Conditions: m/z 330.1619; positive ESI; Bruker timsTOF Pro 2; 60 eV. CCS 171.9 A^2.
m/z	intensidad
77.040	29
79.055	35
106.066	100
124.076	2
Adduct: [M+H]+
Candidate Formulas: C18H20FN3O2 (+2.0 ppm), C11H28N3O4PS (+2.5 ppm), C13H26F2NO4P (-6.5 ppm), C11H25F2N5S2 (+8.1 ppm), C11H25FN3O5P (+9.2 ppm); 40 CHNOPSFCl formulas within 10 ppm
Formula: C18H20FN3O2
Smiles: Cc1ccc(C(=O)N2CCCC(Oc3ncccc3F)C2)nc1C
